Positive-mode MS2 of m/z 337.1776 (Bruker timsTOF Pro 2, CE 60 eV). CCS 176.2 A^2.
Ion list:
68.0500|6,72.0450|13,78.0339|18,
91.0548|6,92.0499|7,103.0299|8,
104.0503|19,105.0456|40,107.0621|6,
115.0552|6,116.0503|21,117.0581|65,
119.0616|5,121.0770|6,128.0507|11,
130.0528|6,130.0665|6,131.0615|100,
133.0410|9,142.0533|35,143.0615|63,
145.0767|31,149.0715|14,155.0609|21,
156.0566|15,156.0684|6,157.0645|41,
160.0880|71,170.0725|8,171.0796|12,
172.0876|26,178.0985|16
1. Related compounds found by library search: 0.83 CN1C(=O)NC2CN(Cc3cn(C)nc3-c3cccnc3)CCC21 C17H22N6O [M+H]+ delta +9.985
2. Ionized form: [M+H]+
3. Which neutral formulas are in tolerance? C18H20N6O (+1.4 ppm), C16H25N4O2P (-3.5 ppm), C20H26F2S (-6.0 ppm), C15H26F2N2O2S (+6.0 ppm), C14H26ClFN4O2 (-7.5 ppm); 41 CHNOPSFCl formulas within 10 ppm
4. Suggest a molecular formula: C18H20N6O
5. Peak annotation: 172.0876 C10H10N3+, 160.0880 C9H10N3+, 155.0609 C10H7N2+, 143.0615 C9H7N2+, 142.0533 C9H6N2+, 131.0615 C8H7N2+, 105.0456 C6H5N2+, 78.0339 C5H4N+
6. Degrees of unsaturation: 12
7. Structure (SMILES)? n1ccc(C(=O)N(C)C)cc1NCc1cn(C)nc1-c1cccnc1
